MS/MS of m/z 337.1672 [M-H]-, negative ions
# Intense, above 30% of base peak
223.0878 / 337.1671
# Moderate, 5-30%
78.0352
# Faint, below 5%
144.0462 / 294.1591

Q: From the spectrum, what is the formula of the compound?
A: C19H22N4O2
Q: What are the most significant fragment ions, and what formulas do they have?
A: 223.0878 C14H11N2O-, 144.0462 C9H6NO-, 78.0352 C5H4N-
Q: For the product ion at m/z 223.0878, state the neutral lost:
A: C5H10N2O
Q: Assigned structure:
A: CC(NC(=O)N1CCCC1)c1ccc(NC(=O)c2ccncc2)cc1
Q: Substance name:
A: N-(4-{1-[(pyrrolidine-1-carbonyl)amino]ethyl}phenyl)pyridine-4-carboxamide
Q: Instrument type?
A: Bruker timsTOF Pro 2
Q: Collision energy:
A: stepped 20/40/60 eV
Q: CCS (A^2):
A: 207.9
